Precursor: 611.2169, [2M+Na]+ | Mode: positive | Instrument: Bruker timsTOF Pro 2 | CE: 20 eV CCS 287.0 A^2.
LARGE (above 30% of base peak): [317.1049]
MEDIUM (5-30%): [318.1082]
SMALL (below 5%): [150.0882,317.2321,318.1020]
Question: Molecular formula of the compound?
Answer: C13H18N4O2S
Question: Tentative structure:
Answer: O=C(Nc1nnc(C2CC2)s1)NC1CC2CC(O)C1C2
